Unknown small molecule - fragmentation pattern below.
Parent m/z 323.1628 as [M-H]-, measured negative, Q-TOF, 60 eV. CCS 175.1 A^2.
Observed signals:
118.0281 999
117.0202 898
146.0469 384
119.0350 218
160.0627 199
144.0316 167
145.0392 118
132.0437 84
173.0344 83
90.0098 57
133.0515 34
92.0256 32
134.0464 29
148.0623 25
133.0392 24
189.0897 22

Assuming [M-H]-, what neutral mass results? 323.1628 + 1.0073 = 324.1701 Da.
Taking C17H20N6O from the 33 candidates at 10 ppm (+0.7 ppm error, RDBE 11).
Going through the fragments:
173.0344 C7H3N5O-, loss of C10H16N
160.0627 C7H6N5-, loss of C10H13NO
146.0469 C6H4N5-, loss of C11H15NO
144.0316 C6H2N5-, loss of C11H17NO
133.0515 C6H5N4-, loss of C11H14N2O
117.0202 C5HN4-, loss of C12H18N2O
These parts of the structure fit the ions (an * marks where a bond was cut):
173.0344 *C(=O)CN(*)c1ncnc2nc[nH]c12
160.0627 *CN(C)c1ncnc2nc[nH]c12
146.0469 *N(C)c1ncnc2nc[nH]c12
144.0316 *CN(*)c1ncnc2nc[nH]c12
What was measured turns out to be CN(CCc1ccccc1)C(=O)CN(C)c1ncnc2nc[nH]c12, i.e. C17H20N6O.
